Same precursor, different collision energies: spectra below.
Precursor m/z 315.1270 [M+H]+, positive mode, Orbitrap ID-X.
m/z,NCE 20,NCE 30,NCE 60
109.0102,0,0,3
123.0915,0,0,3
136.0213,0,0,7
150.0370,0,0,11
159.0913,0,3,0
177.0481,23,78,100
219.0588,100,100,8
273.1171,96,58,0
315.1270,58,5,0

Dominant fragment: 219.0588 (C11H11N2OS+) at low energy, 177.0481 (C9H9N2S+) at high energy.
{"formula": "C16H18N4OS", "smiles": "CC(=O)N(CCn1nc(C)cc1C)c1nc2ccccc2s1"}
